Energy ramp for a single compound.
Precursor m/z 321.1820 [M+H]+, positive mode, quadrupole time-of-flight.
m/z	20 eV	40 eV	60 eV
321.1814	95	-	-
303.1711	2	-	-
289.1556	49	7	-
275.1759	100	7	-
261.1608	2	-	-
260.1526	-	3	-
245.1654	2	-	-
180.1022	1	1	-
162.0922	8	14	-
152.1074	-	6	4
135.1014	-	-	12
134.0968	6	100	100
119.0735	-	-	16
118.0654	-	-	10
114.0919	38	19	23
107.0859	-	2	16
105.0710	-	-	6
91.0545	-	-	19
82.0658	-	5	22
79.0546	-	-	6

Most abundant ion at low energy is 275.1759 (C16H23N2O2+); at high energy it is 134.0968 (C9H12N+).
fragments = 289.1556 C16H21N2O3+, 275.1759 C16H23N2O2+, 162.0922 C10H12NO+, 134.0968 C9H12N+, 119.0735 C8H9N+, 114.0919 C6H12NO+, 82.0658 C5H8N+
formula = C17H24N2O4
smiles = COCC1(C(=O)O)CCCN1C(=O)c1ccc(C(C)(C)C)cn1
